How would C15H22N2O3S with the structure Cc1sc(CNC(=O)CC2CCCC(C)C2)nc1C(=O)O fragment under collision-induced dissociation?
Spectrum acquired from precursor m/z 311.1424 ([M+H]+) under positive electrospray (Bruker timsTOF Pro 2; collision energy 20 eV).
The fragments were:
peak_list = [(69.0705, 3), (111.1177, 13), (139.1125, 9), (155.0283, 20), (156.0122, 14), (157.0442, 7), (173.0390, 100), (175.0351, 6), (293.1323, 9), (311.1429, 18)]
